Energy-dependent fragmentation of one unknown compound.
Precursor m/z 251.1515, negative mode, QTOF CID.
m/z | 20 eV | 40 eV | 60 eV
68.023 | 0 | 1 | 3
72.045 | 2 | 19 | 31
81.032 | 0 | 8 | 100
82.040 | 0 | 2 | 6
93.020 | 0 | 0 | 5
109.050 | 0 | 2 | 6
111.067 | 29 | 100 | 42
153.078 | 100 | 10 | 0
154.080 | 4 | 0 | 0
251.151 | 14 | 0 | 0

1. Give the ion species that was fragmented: [M-H]-
2. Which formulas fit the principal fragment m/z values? 153.078 C6H9N4O-; 111.067 C4H7N4-; 72.045 C3H6NO-
3. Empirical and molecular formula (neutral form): C12H20N4O2
4. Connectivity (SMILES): C1CCC(O)(CC(=O)N(C)Cc2nnc[nH]2)CC1
